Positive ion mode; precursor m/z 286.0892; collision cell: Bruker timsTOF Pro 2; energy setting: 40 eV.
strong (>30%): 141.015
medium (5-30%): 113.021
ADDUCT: [M+H]+
CANDIDATE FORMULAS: C13H13F2NO4 (+2.3 ppm), C12H11N7S (+7.9 ppm), C13H14ClF2N3 (-8.8 ppm), C10H17F2NO4S (-9.5 ppm); 31 CHNOPSFCl formulas within 10 ppm
FORMULA: C13H13F2NO4
PRECURSOR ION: C13H14F2NO4+
FRAGMENTS: 141.015 C7H3F2O+; 113.021 C6H3F2+
GROUPS: carboxylic acid, amide, benzene ring, morpholine, aryl fluoride
SMILES: O=C(O)CC1CN(C(=O)c2cc(F)ccc2F)CCO1
